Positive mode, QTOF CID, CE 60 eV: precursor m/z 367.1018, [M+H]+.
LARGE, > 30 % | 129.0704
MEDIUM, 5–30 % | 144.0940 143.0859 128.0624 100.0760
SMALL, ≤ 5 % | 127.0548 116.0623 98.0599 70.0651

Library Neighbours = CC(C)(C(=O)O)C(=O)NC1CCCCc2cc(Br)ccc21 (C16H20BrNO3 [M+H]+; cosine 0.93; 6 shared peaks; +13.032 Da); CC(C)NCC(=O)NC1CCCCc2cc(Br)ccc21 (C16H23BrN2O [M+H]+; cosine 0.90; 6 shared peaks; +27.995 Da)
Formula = C17H23BrN2O2
Precursor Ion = C17H24BrN2O2+
Fragments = 144.0940 C11H12+; 129.0704 C10H9+; 100.0760 C5H10NO+
Smiles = O1CCC(N)(C(=O)NC2CCCCc3cc(Br)ccc32)CC1
Name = 4-amino-N-{2-bromo-6,7,8,9-tetrahydro-5H-benzo[7]annulen-5-yl}oxane-4-carboxamide
